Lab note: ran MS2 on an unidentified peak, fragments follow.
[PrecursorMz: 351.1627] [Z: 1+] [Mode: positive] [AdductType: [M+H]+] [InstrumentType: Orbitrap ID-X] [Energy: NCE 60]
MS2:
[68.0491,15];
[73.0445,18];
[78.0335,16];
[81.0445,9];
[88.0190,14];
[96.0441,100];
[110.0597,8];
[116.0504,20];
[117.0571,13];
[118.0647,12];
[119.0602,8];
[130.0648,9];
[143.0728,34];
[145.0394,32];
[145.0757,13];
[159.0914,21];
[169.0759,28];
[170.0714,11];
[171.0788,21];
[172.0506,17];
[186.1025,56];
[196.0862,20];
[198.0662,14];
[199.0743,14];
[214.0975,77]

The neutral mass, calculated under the [M+H]+ assumption, is 351.1627 - 1.0073 = 350.1554 Da.
Elemental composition C17H20F2N4O2 (0.0 ppm, RDBE 9), picked from 31 formulas within 5 ppm.
The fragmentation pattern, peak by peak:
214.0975 C12H12N3O+, loss of C5H9F2NO
186.1025 C11H12N3+, loss of C6H9F2NO2
171.0788 C10H9N3+, loss of C7H12F2NO2
169.0759 C11H9N2+, loss of C6H12F2N2O2
145.0394 C8H5N2O+, loss of C9H16F2N2O
116.0504 C5H7FNO+, loss of C12H14FN3O
96.0441 C5H6NO+, loss of C12H15F2N3O
Pieces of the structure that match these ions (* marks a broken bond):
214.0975 *C(=O)c1cnn(-c2ccccn2)c1C(C)C
186.1025 *c1cnn(-c2ccccn2)c1C(C)C
96.0441 *C(=O)N1CCC(*)C1
Everything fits CC(C)c1c(C(=O)N2CCC(OC(F)F)C2)cnn1-c1ccccn1, a C17H20F2N4O2 molecule.
